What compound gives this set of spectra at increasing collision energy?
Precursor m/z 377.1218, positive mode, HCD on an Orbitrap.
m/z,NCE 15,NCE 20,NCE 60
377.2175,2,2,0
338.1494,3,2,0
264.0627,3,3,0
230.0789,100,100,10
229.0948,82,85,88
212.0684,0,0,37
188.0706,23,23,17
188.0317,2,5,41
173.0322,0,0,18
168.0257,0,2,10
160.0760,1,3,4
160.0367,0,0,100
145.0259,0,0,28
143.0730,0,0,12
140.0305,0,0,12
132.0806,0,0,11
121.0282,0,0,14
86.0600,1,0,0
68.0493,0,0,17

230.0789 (C11H11F3NO+) rules the low-energy spectrum, and 160.0367 (C7H5F3N+) rules the high-energy one.
Precursor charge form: [M+H]+. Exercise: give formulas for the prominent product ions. 230.0789 C11H11F3NO+, 212.0684 C11H9F3N+, 188.0317 C8H5F3NO+, 160.0367 C7H5F3N+, 145.0259 C7H4F3+, 140.0305 C7H4F2N+, 132.0806 C9H10N+, 68.0493 C4H6N+. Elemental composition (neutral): C18H15F3N4O2. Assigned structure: c12ccccc1c(=O)n(CCCC(=O)Nc1ccc(C(F)(F)F)cc1)nn2.
